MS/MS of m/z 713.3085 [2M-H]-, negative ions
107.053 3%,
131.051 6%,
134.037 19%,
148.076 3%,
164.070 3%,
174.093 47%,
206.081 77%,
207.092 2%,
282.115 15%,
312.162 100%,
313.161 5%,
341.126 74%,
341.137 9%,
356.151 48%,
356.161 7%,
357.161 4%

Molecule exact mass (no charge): 357.1576. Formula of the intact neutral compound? C20H23NO5. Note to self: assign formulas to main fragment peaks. 356.151 C20H22NO5-; 312.162 C19H22NO3-; 282.115 C17H16NO3-; 174.093 C11H12NO-; 134.037 C8H6O2-. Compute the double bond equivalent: 10. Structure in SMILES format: COc1ccc(OC)c(C(C)NC(=O)CCc2ccc(C(=O)O)cc2)c1. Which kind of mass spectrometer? Bruker timsTOF Pro 2. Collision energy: 60 eV. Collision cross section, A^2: 264.1.
